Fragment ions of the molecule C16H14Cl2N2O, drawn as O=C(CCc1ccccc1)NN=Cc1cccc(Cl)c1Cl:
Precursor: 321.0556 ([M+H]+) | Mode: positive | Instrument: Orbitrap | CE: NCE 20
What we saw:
(91.0541, 3) = C7H7+, (105.0697, 29) = C8H9+, (130.0649, 2) = C9H8N+, (132.0807, 4) = C9H10N+, (133.0646, 4) = C9H9O+, (171.9715, 14) = C7H4Cl2N+, (173.9871, 3) = C7H6Cl2N+, (188.9980, 61) = C7H7Cl2N2+, (267.0682, 4) = C16H12ClN2+, (303.0450, 19) = C16H13Cl2N2+, (321.0552, 100) = C16H15Cl2N2O+
